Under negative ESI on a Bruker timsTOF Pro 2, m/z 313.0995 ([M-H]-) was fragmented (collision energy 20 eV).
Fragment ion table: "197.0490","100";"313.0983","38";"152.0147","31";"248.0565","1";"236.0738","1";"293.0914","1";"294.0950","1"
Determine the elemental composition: C17H15FN2O3. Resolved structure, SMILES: COCC(=O)Nc1ccc(OCc2cccc(C#N)c2)c(F)c1.
